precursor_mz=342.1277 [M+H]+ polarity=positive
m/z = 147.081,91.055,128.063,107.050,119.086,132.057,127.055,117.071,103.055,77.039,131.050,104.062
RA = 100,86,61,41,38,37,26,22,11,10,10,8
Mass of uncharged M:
341.1198
Which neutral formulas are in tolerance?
C12H18F3N3O5 (+1.7 ppm), C9H19F4N3O6 (-1.7 ppm), C18H19N3O2S (+1.8 ppm), C16H24NO3PS (-3.0 ppm); 64 CHNOPSFCl formulas within 10 ppm
Give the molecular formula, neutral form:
C18H19N3O2S
Main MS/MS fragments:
147.081 C10H11O+, 128.063 C10H8+, 119.086 C9H11+, 107.050 C7H7O+, 91.055 C7H7+
SMILES:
CN(CCc1ccc2c(c1)CCO2)Cc1nc2ccsc2c(=O)[nH]1
Instrument:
Bruker timsTOF Pro 2
Collision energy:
60 eV
Collision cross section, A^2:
172.7
